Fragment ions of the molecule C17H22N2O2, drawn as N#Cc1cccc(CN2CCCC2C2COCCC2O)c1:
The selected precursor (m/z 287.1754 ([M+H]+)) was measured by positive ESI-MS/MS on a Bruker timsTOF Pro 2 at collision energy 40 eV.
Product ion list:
79.0545:5(C6H7+) 81.0700:4(C6H9+) 89.0387:4(C7H5+) 116.0498:100(C8H6N+) 145.0765:9(C9H9N2+) 185.1080:26(C12H13N2+) 239.1548:4(C16H19N2+) 269.1640:4(C17H21N2O+)
